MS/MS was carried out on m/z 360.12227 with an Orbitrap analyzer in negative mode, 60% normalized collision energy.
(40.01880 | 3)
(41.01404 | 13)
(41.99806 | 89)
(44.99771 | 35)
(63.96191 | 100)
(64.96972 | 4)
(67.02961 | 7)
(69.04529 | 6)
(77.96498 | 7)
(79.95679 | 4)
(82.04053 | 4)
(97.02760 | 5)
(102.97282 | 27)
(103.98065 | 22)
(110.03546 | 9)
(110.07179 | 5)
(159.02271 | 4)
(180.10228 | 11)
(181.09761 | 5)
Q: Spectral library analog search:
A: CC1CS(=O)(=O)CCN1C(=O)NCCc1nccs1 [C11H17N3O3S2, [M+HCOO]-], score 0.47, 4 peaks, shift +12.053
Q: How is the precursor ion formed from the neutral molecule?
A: [M+HCOO]-
Q: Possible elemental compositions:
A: C13H24ClF2NOS (+1.7 ppm), C12H24F2NO2PS (+2.3 ppm), C9H14F5N7 (+3.1 ppm), C13H21N3O4S (-3.8 ppm), C9H23ClN5O3P (+4.3 ppm); 23 CHNOPSFCl formulas within 5 ppm
Q: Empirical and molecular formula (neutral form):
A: C13H21N3O4S
Q: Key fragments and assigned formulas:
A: 180.10228 C10H14NO2-, 103.98065 C2H2NO2S-, 102.97282 C2HNO2S-, 63.96191 O2S-, 41.01404 CHN2-
Q: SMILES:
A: CC1CCC(O)(c2nc(CS(=O)(=O)NC3CC3)no2)CC1
